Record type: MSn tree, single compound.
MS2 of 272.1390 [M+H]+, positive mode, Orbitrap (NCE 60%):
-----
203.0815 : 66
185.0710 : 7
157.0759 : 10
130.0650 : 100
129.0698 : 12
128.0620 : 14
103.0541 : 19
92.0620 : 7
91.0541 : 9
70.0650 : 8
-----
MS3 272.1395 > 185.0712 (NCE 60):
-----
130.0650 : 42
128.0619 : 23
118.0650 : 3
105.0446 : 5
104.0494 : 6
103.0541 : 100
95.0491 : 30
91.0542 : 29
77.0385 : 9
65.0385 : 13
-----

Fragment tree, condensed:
C15H18N3O2+ -(C4H9NO)-> C11H9N2O+
{"formula": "C15H17N3O2", "smiles": "Cc1ccc(-c2cc(C(=O)NC3(CO)CC3)[nH]n2)cc1"}
